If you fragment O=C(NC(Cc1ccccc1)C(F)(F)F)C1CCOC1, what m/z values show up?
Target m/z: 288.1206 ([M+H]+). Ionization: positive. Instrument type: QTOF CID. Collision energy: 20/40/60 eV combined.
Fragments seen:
- major [over 30%]: 99.044 [C5H7O2+] / 109.045 / 190.084 [C9H11F3N+]
- moderate [5 to 30%]: 69.033 [C4H5O+] / 71.049 [C4H7O+] / 133.045 / 173.058 [C9H8F3+] / 288.121 [C14H17F3NO2+]
- minor [up to 5%]: 83.029 / 91.054 [C7H7+] / 103.054 [C8H7+] / 153.052 / 178.047 [C7H7F3NO+]
